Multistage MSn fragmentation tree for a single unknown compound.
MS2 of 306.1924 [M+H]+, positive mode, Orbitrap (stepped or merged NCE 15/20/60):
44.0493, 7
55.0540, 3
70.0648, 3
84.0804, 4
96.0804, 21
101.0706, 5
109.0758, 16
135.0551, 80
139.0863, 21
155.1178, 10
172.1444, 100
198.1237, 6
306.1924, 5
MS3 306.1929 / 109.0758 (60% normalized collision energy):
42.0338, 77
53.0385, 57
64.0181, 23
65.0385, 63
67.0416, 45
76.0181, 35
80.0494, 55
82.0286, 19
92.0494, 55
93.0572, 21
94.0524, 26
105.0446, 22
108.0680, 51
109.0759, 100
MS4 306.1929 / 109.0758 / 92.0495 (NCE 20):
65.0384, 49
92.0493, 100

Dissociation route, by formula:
C15H24N5O2+, minus C9H15N3O2 gives C6H9N2+, minus H3N gives C6H6N+
Elemental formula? C15H23N5O2
Proposed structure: c1(C)cc(NC(=O)NC2CCN(CC(=O)NC)CC2)ccn1
